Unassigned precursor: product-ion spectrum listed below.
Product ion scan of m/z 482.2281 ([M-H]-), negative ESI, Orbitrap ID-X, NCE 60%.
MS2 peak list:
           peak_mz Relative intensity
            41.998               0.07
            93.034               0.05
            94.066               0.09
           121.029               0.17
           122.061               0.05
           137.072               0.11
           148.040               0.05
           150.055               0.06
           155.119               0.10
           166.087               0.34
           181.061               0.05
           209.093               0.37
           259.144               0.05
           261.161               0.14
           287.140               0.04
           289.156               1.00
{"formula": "C26H33N3O6", "smiles": "O=C(c1[nH]c(C)c(C(=O)OCC)c1C)N1CCC(C(C)C(=O)NCc2ccc3c(c2)OCO3)CC1"}
